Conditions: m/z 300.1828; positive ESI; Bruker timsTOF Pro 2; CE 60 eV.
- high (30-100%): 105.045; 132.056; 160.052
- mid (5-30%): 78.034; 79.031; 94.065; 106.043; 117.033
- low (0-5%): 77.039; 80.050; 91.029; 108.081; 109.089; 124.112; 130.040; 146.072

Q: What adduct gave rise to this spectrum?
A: [M+H]+
Q: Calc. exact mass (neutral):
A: 299.1746
Q: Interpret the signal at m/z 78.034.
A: C5H4N+
Q: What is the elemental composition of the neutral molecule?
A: C16H21N5O
Q: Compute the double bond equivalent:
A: 9
Q: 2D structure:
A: n1cc(C(=O)NC2CN(C3CC3)CC2C)cc2c(C)[nH]nc12
